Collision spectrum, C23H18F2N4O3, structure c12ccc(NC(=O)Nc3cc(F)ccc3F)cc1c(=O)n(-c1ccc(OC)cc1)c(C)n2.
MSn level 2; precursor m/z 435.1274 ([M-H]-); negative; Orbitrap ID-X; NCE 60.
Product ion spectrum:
(128.0307, 100) (172.0503, 16) (265.0837, 13) (173.0582, 8) (108.0246, 8) (250.0599, 4) (88.0185, 3) (280.1076, 2)
